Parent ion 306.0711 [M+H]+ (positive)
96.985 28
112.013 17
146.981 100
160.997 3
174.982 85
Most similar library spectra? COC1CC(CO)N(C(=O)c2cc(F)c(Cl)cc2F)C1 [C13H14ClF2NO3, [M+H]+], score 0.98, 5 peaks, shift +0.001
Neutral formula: C13H14ClF2NO3
Can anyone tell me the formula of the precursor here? C13H15ClF2NO3+
Which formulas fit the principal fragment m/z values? 146.981 C6H2ClF2+, 112.013 C6H2F2+
Q: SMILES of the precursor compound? COC1CC(CO)N(C(=O)c2cc(F)c(F)cc2Cl)C1
Instrument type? Bruker timsTOF Pro 2
Which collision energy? 60 eV
CCS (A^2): 160.8
